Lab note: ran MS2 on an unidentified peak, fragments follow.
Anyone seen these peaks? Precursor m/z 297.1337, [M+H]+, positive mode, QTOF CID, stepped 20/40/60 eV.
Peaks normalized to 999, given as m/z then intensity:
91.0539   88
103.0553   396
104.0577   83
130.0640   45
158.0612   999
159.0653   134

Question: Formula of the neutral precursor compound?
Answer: C16H16N4O2
Question: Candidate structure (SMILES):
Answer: Cc1ccc2cc(C(=O)NCc3nnc(C4CC4)o3)[nH]c2c1
